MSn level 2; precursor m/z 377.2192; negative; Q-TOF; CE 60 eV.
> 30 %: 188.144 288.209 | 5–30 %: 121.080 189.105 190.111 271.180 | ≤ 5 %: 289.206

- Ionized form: [M+HCOO]-
- Candidate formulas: C18H28N4O2 (-0.7 ppm), C11H25FN10O (+4.0 ppm), C15H29FN4O3 (-4.1 ppm), C17H33ClN2O2 (-6.2 ppm); 13 CHNOPSFCl formulas within 10 ppm
- Provide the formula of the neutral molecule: C18H28N4O2
- What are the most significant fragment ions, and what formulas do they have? 288.209 C17H26N3O-; 190.111 C11H14N2O-; 188.144 C13H18N-
- What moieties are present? amide, tertiary amine, urea, benzene ring
- Connectivity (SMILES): c1cc(CN2CCCCCC2)ccc1CNC(=O)C(C)NC(N)=O
